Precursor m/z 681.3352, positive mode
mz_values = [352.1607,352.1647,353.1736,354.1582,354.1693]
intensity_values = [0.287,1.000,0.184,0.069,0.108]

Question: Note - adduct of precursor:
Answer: [2M+Na]+
Question: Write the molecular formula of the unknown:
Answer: C18H23N3O3
Question: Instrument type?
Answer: Bruker timsTOF Pro 2
Question: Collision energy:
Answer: 20 eV
Question: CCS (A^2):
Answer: 262.6
